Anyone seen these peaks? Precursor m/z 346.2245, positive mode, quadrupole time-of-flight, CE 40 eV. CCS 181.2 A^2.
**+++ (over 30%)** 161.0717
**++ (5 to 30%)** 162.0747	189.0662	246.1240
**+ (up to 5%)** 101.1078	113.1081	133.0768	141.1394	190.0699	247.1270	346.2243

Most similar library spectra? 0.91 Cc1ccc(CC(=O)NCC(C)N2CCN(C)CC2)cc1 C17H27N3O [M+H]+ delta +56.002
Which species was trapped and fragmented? [M+H]+
Formula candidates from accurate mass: C10H29ClFN9O (+1.3 ppm), C18H27N5O2 (+2.2 ppm), C15H31ClF3N3 (+3.9 ppm), C12H29F2N5O4 (-4.5 ppm), C15H28F5N3 (-9.0 ppm); 19 CHNOPSFCl formulas within 10 ppm
Identify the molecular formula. C18H27N5O2
Major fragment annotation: 246.1240 C13H16N3O2+, 189.0662 C10H9N2O2+, 161.0717 C9H9N2O+
Tentative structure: CN1CCN(CCCNC(=O)Cn2c(=O)n(C)c3ccccc32)CC1
